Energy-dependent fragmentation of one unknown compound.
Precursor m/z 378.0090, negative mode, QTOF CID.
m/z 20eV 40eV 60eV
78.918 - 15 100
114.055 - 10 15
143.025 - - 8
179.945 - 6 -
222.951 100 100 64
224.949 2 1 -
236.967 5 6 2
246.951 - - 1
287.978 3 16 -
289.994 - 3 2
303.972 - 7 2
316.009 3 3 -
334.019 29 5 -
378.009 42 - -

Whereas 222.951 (C8H4BrN2O-) is the most intense fragment under gentle conditions, 78.918 (Br-) prevails under harsh ones.
Adduct	[M-H]-
Formula	C15H14BrN3O4
Smiles	O=C(O)C1CCCN1C(=O)Cn1cnc2ccc(Br)cc2c1=O
